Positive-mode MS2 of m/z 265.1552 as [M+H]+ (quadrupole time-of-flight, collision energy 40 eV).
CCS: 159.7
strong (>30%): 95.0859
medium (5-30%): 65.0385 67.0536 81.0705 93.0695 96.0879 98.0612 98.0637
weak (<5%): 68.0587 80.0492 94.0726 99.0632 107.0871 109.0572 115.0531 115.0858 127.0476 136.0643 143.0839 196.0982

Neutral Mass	264.1474
Precursor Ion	C14H21N2O3+
Fragments	95.0859 C7H11+; 93.0695 C7H9+; 81.0705 C6H9+; 67.0536 C5H7+; 65.0385 C5H5+
Formula	C14H20N2O3
Rdbe	6
Groups	amide; imide
Smiles	CCN(C(=O)C1=CCCCCC1)C1CC(=O)NC1=O
